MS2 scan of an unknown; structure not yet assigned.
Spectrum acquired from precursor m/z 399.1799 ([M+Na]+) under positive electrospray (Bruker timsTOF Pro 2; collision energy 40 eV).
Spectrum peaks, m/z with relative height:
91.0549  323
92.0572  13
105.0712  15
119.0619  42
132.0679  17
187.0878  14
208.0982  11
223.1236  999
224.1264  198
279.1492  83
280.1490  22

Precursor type [M+Na]+; M(neutral) = 399.1799 - 22.9892 = 376.1907 Da.
Of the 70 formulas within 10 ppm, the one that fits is C22H24N4O2 (+2.0 ppm, RDBE 13).
Given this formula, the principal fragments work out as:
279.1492 C18H19N2O+, loss of C4H5N2NaO
223.1236 C15H15N2+, loss of C7H9N2NaO2
91.0549 C7H7+, loss of C15H17N4NaO2; benzyl/tropylium
Correct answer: CCc1nc(CN2CC(C)C(=O)N(Cc3ccccc3)c3ccccc32)no1 with formula C22H24N4O2
